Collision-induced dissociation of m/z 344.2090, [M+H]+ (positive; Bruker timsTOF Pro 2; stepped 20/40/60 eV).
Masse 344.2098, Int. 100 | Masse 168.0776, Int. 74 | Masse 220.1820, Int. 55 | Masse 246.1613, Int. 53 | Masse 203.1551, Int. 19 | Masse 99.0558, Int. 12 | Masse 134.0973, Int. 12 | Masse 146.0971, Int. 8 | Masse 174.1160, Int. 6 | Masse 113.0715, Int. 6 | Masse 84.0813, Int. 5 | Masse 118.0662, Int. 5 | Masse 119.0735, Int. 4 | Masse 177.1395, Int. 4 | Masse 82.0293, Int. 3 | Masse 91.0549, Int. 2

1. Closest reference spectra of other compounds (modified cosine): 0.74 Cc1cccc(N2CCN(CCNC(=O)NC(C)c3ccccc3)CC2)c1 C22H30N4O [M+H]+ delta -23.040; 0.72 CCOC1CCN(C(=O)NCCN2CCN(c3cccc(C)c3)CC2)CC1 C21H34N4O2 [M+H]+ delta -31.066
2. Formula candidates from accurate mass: C18H25N5O2 (+2.6 ppm), C10H29N7O4S (+4.5 ppm), C13H26ClN9 (+5.1 ppm), C15H31F2NO3S (+7.1 ppm), C15H29N5O2S (-7.2 ppm); 28 CHNOPSFCl formulas within 10 ppm
3. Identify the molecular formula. C18H25N5O2
4. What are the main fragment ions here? 246.1613 C14H20N3O+, 220.1820 C13H22N3+, 203.1551 C13H19N2+, 168.0776 C7H10N3O2+, 99.0558 C4H7N2O+
5. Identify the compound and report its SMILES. Cc1cccc(N2CCN(CCNC(=O)NCc3ccon3)CC2)c1
6. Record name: 1-{2-[4-(3-methylphenyl)piperazin-1-yl]ethyl}-3-[(1,2-oxazol-3-yl)methyl]urea
